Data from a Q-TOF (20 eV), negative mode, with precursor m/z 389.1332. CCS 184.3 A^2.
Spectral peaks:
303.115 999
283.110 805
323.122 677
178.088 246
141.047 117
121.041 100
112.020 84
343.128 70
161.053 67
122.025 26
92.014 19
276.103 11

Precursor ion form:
[M+HCOO]-
Note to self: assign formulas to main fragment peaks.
343.128 C16H18F3N2O3-, 323.122 C16H17F2N2O3-, 303.115 C16H16FN2O3-, 178.088 C10H12NO2-, 161.053 C6H7F2N2O-, 141.047 C6H6FN2O-, 121.041 C6H5N2O-, 112.020 C5H3FNO-
Identify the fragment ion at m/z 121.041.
C6H5N2O-
Which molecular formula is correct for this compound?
C16H19F3N2O3
double_bond_equivalents:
7
Give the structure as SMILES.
COc1ccc(CCC(=O)N2CC(C(N)=O)C(C(F)(F)F)C2)cc1
